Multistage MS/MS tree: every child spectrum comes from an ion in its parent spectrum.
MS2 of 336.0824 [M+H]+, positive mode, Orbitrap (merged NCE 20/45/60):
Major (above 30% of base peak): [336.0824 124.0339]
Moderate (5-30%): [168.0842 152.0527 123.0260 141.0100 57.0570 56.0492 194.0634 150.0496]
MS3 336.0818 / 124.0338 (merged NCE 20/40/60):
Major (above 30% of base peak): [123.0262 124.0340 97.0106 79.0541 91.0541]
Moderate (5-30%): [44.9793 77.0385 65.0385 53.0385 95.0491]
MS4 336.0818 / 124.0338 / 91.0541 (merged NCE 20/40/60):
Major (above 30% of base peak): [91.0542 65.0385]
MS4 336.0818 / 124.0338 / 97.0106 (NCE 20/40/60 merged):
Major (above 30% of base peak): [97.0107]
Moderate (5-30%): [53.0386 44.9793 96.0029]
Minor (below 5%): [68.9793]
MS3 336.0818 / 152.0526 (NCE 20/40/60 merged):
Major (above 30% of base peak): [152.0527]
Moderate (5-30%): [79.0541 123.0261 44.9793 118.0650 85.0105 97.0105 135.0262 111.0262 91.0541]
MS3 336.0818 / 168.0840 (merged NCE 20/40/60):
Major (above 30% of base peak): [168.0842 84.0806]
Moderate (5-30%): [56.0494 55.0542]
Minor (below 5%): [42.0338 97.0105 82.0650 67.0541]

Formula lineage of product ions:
C17H19ClNO2S+, minus C10H11ClNO2 gives C7H8S+, minus HS gives C7H7+
C17H19ClNO2S+, minus C10H11ClNO2 gives C7H8S+, minus C2H3 gives C5H5S+
C17H19ClNO2S+, minus C9H9ClO2 gives C8H10NS+
C17H19ClNO2S+, minus C8H5ClO2 gives C9H14NS+
1. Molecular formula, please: C17H18ClNO2S
2. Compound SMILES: O=C(COc1ccc(Cl)cc1)N1CCC(c2ccsc2)CC1
